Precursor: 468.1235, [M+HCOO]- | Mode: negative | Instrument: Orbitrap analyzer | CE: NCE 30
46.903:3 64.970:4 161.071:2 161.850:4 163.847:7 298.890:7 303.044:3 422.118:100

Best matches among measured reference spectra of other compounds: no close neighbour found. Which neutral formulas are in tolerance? C22H21N3O4S (0.0 ppm), C16H22N7O3PS (+2.5 ppm), C23H17N7S (-3.1 ppm); 102 CHNOPSFCl formulas within 5 ppm. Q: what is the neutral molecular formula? C22H21N3O4S. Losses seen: CH2O2 (formic acid from the adduct) to 422.118. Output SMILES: CCN1C(=O)c2cc(S(=O)(=O)NCc3cccc(C)c3)ccc2Oc2cccnc21.
